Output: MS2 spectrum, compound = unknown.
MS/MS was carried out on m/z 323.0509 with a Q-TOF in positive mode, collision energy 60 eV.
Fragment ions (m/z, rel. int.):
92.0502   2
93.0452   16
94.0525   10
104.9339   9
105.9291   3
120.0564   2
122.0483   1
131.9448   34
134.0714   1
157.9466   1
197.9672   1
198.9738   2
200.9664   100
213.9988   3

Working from [M+H]+: M = 323.0509 - 1.0073 = 322.0436 Da.
The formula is C13H15BrN4O (+2.2 ppm, RDBE 8).
Taking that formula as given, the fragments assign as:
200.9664 C6H6BrN2O+, loss of C7H10N2
94.0525 C5H6N2+, loss of C8H10BrN2O
93.0452 C5H5N2+, loss of C8H11BrN2O
Substructures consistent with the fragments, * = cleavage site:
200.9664 *C(=O)c1nn(C)c(C)c1Br
94.0525 *c1nn(C)c(C)c1*
93.0452 *c1nn(C)c(C)c1*
In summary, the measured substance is Cc1ccc(N(C)C(=O)c2nn(C)c(C)c2Br)nc1, of composition C13H15BrN4O.
